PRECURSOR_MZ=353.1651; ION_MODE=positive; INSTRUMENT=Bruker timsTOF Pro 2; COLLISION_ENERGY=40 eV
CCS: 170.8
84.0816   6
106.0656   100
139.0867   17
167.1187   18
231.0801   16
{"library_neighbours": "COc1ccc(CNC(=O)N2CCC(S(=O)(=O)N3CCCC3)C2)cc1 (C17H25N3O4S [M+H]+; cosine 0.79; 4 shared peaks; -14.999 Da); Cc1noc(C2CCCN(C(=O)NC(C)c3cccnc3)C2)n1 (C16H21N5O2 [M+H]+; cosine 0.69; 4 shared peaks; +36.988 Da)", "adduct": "[M+H]+", "formula": "C16H24N4O3S", "fragments": "231.0801 C9H15N2O3S+; 167.1187 C9H15N2O+; 139.0867 C7H11N2O+; 106.0656 C7H8N+; 84.0816 C5H10N+", "smiles": "C1CC(N2CCCS2(=O)=O)CN(C(=O)NCCc2ccncc2)C1"}
